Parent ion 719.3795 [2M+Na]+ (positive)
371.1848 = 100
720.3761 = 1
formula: C21H24N4O
fragments: 371.1848 C21H24N4NaO+
instrument: Bruker timsTOF Pro 2
collision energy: 20 eV
ccs: 278.0
